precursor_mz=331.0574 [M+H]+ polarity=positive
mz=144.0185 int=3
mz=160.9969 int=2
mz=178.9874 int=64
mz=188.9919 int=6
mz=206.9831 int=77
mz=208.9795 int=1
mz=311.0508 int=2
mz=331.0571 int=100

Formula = C13H10ClF3N4O
Groups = amide; benzene ring; trifluoromethyl; aryl chloride
Smiles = C(=O)(c1cc(Cl)cc(C(F)(F)F)c1)N1CCn2cnnc2C1
Instrument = Bruker timsTOF Pro 2
Collision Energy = stepped 20/40/60 eV
Ccs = 176.9
